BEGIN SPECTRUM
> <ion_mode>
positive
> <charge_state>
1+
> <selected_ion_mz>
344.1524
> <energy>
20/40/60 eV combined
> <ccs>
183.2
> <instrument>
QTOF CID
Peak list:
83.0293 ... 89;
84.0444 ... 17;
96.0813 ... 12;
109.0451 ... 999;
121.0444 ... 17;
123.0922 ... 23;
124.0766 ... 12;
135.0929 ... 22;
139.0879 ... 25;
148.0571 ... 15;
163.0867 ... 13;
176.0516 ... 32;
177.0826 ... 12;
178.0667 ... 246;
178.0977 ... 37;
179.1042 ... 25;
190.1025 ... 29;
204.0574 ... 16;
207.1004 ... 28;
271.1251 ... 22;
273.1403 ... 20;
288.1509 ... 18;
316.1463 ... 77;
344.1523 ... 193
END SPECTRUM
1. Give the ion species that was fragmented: [M+H]+
2. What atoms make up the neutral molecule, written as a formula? C17H18FN5O2
3. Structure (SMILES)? O=C1NCC2C1CCCN2C(=O)c1cn(Cc2cccc(F)c2)nn1
